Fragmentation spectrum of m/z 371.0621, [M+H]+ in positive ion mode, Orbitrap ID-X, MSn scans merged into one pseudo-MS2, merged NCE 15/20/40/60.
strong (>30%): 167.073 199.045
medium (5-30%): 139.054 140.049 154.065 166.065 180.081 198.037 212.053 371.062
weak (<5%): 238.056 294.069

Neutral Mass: 370.0558
Formula: C17H14N4O2S2
Smiles: NC(=O)CSc1nnc(CN2c3ccccc3Sc3ccccc32)o1
